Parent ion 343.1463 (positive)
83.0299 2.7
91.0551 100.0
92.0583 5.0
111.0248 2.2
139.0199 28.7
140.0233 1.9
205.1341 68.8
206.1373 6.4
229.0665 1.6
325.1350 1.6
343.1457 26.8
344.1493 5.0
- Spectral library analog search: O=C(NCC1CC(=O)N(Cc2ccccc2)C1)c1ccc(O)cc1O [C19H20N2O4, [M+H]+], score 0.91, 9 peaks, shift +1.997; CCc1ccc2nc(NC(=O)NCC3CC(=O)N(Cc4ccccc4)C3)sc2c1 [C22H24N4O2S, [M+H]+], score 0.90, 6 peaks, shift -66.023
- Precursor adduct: [M+H]+
- What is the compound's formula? C19H19FN2O3
- List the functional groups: amide; lactam; phenol; benzene ring; aryl fluoride
- Canonical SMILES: O=C(NCC1CC(=O)N(Cc2ccccc2)C1)c1ccc(F)cc1O
- Instrument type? Bruker timsTOF Pro 2
- Collision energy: 20/40/60 eV combined
- CCS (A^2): 175.8
